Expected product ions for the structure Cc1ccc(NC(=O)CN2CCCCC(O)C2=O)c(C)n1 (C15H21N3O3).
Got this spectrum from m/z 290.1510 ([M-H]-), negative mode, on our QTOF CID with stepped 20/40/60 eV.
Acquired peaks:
m/z | INTENSITY
---: | ---:
290.151 | 100
272.140 | 6
262.156 | 49
260.141 | 3
244.146 | 23
178.099 | 9
142.087 | 3
121.078 | 52
Collision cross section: 173.8
